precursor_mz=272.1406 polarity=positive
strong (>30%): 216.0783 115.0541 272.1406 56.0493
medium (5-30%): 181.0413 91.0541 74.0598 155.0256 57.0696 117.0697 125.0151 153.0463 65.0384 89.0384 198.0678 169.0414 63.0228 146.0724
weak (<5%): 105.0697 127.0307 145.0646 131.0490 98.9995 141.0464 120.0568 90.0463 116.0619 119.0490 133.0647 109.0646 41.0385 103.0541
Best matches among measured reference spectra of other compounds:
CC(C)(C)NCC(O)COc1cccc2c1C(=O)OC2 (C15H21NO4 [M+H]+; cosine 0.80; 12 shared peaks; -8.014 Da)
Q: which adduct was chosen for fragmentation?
[M+H]+
Which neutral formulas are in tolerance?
C12H18FN3O3 (+0.4 ppm), C9H23Cl2N5 (+1.0 ppm), C13H22NO3P (-1.5 ppm), C14H22ClNO2 (-2.2 ppm), C7H19ClFN7O (+3.5 ppm); 10 CHNOPSFCl formulas within 5 ppm
Anyone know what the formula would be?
C14H22ClNO2
Precursor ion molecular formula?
C14H23ClNO2+
Identify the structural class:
Phenol ethers
Does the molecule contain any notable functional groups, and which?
alcohol, secondary amine, benzene ring, aryl chloride
Best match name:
Bupranolol
SMILES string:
Cc1ccc(Cl)c(OCC(O)CNC(C)(C)C)c1
Instrument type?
Orbitrap ID-X, MSn scans merged into one pseudo-MS2
CE:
stepped or merged NCE 20/30/40/60
